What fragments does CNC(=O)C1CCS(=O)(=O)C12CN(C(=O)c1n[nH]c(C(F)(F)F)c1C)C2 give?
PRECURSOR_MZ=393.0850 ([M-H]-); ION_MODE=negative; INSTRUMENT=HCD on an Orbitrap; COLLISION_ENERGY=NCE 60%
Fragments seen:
high (>30%):
149.0326 [C5H4F3N2-] 79.0297 [C4H3N2-] 129.0265 [C5H3F2N2-]
mid (5-30%):
41.9981 [CNO-] 75.9999 63.9620 [O2S-] 68.9952 [CF3-] 192.0384 [C9H4F2N3-] 109.0203 [C5H2FN2-] 204.0386 [C7H5F3N3O-] 176.0199
low (<5%):
89.0144 [C5HN2-] 65.0140
